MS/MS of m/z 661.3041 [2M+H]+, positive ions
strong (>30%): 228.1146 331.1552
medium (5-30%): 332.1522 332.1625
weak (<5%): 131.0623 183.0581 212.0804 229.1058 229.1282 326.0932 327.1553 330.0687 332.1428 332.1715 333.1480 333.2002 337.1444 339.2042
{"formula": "C20H18N4O", "smiles": "CN1CCN(C(=O)c2cnc(-c3ccccc3)nc2)c2ccccc21", "name": "1-methyl-4-(2-phenylpyrimidine-5-carbonyl)-1,2,3,4-tetrahydroquinoxaline", "instrument": "Bruker timsTOF Pro 2", "collision_energy": "stepped 20/40/60 eV"}
